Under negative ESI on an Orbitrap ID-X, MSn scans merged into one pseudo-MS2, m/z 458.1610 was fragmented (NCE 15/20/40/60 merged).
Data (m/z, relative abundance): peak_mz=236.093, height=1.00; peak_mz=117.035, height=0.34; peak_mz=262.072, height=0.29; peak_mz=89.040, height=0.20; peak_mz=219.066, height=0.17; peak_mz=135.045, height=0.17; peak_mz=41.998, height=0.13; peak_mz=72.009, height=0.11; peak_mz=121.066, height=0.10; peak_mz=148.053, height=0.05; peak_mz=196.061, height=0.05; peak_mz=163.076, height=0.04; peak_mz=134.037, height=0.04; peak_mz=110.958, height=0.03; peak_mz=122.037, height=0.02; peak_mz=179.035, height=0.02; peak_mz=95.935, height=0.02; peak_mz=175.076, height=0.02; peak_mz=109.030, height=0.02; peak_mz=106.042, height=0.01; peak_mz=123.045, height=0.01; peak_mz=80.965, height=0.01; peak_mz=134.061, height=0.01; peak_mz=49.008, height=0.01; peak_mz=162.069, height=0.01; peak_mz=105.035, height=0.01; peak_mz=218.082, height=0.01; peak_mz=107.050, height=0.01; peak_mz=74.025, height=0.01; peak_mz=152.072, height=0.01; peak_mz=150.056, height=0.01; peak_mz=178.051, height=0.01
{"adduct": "[M-H]-", "candidate_formulas": "C27H25NO6 (+0.2 ppm), C15H23ClF5N9 (-0.5 ppm), C13H28F3N3O11 (+1.5 ppm), C13H27F6N7S2 (+2.0 ppm), C18H32Cl2FN3O5 (-4.4 ppm); 107 CHNOPSFCl formulas within 5 ppm", "formula": "C27H25NO6", "precursor_ion": "C27H24NO6-", "fragments": "262.072 C13H12NO5-; 236.093 C12H14NO4-; 219.066 C12H11O4-; 117.035 C8H5O-; 89.040 C7H5-", "smiles": "CC1(C)Oc2ccc(CC(NC(=O)OCC3c4ccccc4-c4ccccc43)C(=O)O)cc2O1", "name": "Fmoc-DOPA(acetonide)-OH"}
